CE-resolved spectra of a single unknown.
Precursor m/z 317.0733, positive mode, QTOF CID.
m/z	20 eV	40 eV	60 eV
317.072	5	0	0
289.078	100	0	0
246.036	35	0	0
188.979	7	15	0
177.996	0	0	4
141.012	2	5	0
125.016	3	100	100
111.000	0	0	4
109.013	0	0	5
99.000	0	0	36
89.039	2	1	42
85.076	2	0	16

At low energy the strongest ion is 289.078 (C12H18ClN2O2S+), but at high energy 125.016 (C7H6Cl+) outgrows it.
- which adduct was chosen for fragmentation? [M+H]+
- Fragment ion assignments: 289.078 C12H18ClN2O2S+; 246.036 C10H13ClNO2S+; 188.979 C7H6ClO2S+; 125.016 C7H6Cl+; 89.039 C7H5+; 85.076 C4H9N2+
- Anyone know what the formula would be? C13H17ClN2O3S
- Inferred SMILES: Cc1cccc(Cl)c1S(=O)(=O)N1CCCNC(=O)C1C
